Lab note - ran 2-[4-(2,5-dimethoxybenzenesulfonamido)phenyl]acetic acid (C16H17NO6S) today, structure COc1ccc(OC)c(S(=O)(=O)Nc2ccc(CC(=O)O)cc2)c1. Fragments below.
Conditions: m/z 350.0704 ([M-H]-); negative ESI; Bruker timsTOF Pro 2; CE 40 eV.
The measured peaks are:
m/z        Relative   Ion
106.066    118        C7H8N-
121.029    88         C7H5O2-
122.037    155        C7H6O2-
123.008    527
123.045    195        C7H7O2-
137.024    48
138.032    659
149.047    186
150.055    184        C8H8NO2-
168.012    67         C7H6NO2S-
187.007    673        C7H7O4S-
194.062    90
211.064    41
212.072    1000
258.023    86         C13H8NO3S-
259.030    160
276.034    94         C13H10NO4S-
291.059    112        C14H13NO4S-
292.064    58         C14H14NO4S-
350.072    72         C16H16NO6S-
Collision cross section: 179.7
